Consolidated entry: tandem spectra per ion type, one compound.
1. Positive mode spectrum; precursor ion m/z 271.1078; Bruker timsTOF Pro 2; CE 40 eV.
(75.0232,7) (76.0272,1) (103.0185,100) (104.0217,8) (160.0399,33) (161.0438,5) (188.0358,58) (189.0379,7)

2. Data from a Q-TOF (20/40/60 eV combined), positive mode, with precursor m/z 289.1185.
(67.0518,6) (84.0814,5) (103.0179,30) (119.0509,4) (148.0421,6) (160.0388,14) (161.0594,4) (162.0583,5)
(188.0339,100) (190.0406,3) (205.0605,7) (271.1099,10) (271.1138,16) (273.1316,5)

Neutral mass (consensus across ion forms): 288.1111 from 271.1078 as [M+H-H2O]+; 288.1112 from 289.1185 as [M+H]+
formula: C15H16N2O4
fragments: from the [M+H]+ precursor, 271.1099 C15H15N2O3+, 205.0605 C10H9N2O3+, 188.0339 C10H6NO3+, 160.0388 C9H6NO2+, 103.0179 C7H3O+
smiles: O=C(NC1CC(C)(O)C1)c1ccc2c(c1)C(=O)N(C)C2=O
name: 2-methyl-1,3-dioxo-N-[(1r,3s)-3-hydroxy-3-methylcyclobutyl]-2,3-dihydro-1H-isoindole-5-carboxamide
